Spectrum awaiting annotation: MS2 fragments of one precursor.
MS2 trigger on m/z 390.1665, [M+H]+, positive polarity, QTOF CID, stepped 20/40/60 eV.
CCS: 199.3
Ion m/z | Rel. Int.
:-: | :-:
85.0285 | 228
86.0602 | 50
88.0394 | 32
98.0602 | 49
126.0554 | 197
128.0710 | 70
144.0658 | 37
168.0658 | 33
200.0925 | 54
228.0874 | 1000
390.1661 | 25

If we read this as [M+H]+, the neutral should be 390.1665 - 1.0073 = 389.1592 Da.
Formula: C19H23N3O6, +1.4 ppm, RDBE 10 (one of 100 candidates at 10 ppm).
Interpreting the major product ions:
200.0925 C9H14NO4+, loss of C10H10N2O2
128.0710 C6H10NO2+, loss of C13H14N2O4
126.0554 C6H8NO2+, loss of C13H16N2O4
86.0602 C4H8NO+, loss of C15H16N2O5
85.0285 C4H5O2+, loss of C15H19N3O4
Fragment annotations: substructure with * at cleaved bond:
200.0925 *CCC(=O)N1CCOC(CC(=O)O)C1
86.0602 *C1CN(*)CCO1
85.0285 *CC(*)CC(=O)O
The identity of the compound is CCOc1ccc(-c2noc(CCC(=O)N3CCOC(CC(=O)O)C3)n2)cc1, formula C19H23N3O6.
